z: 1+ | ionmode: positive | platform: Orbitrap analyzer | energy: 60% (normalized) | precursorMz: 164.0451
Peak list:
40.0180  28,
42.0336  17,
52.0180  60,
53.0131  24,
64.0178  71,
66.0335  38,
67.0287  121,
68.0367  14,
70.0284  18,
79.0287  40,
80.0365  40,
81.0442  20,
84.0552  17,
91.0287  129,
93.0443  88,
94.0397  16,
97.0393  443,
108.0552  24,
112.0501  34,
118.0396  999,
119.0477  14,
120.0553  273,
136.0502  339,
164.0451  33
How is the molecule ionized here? [M+H]+
Formula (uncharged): C7H5N3O2
Canonical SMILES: O=C(O)c1cnc2nccn2c1
Compound: IMIDAZO[1,2-A]PYRIMIDINE-6-CARBOXYLIC ACID
